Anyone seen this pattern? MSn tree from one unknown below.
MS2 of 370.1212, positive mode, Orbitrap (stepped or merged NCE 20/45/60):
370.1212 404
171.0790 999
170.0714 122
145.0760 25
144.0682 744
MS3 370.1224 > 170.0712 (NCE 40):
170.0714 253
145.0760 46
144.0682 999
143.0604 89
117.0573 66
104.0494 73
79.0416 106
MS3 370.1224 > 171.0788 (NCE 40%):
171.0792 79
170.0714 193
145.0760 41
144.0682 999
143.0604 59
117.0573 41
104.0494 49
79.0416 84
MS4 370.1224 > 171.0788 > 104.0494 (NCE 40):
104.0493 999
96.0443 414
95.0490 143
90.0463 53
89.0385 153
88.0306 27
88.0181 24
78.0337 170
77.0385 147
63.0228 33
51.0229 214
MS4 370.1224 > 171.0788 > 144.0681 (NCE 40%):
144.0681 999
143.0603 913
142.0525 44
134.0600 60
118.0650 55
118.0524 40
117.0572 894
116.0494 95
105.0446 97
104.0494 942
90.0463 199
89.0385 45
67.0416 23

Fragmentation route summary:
C19H20N3O3S+ -(C9H12O3S)-> C10H8N3+
adduct	[M+H]+
formula	C19H19N3O3S
smiles	CCCOc1ccc(S(=O)(=O)Nc2cccc(-c3cccnc3)n2)cc1
